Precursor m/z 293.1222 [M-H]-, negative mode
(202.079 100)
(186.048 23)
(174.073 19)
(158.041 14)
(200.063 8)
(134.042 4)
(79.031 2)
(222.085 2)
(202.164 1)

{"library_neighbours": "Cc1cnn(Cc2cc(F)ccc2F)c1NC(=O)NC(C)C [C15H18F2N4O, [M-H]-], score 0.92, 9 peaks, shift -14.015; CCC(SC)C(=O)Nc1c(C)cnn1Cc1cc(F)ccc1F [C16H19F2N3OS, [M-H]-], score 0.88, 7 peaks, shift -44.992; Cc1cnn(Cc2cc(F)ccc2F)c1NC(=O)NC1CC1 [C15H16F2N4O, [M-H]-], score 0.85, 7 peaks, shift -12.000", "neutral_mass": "294.1292", "formula": "C14H16F2N4O", "precursor_ion": "C14H15F2N4O-", "rdbe": "8", "smiles": "CCNC(=O)Nc1c(C)cnn1Cc1cc(F)ccc1F", "name": "1-{1-[(2,5-difluorophenyl)methyl]-4-methyl-1H-pyrazol-5-yl}-3-ethylurea", "instrument": "Bruker timsTOF Pro 2", "collision_energy": "20/40/60 eV combined", "ccs": "166.4"}
